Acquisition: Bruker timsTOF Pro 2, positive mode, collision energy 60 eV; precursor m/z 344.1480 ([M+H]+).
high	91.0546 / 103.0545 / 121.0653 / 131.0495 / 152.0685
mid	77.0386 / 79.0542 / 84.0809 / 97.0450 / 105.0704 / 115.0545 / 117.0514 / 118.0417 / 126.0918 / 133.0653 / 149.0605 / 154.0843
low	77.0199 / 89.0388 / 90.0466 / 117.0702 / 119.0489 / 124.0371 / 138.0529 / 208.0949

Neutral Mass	343.1395
Precursor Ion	C17H21F3NO3+
Fragments	131.0495 C9H7O+, 121.0653 C8H9O+, 103.0545 C8H7+
Diagnostic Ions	91.0546 = benzyl/tropylium; 84.0809 = tetrahydropyridinium (piperidine type); 77.0386 = phenyl
Formula	C17H20F3NO3
Rdbe	7
Groups	ester, amide, methoxy, benzene ring, piperidine, trifluoromethyl
Name	methyl 4-{3-oxo-3-[3-(trifluoromethyl)piperidin-1-yl]propyl}benzoate
Smiles	C(=O)(CCc1ccc(C(=O)OC)cc1)N1CCCC(C(F)(F)F)C1
